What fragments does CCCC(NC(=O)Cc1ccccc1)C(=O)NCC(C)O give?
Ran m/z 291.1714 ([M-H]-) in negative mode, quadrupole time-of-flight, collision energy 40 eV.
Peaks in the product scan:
m/e Relative Ion
173.1296 82.5 C8H17N2O2-
171.1140 100.0 C8H15N2O2-
157.0983 63.0 C7H13N2O2-
156.0536 19.7 C6H8N2O3-
155.1188 44.7 C8H15N2O-
129.1038 56.1 C6H13N2O-
115.0879 37.3 C5H11N2O-
112.0768 15.8 C6H10NO-
